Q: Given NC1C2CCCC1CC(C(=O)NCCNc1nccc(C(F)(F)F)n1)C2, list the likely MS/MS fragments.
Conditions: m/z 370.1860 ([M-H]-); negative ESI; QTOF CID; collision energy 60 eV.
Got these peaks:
162.0285:100[C5H3F3N3-] 92.0260:37 205.0702:16[C7H8F3N4-] 156.0375:15[C6H4F2N3-] 68.9958:7[CF3-]
Collision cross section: 188.4
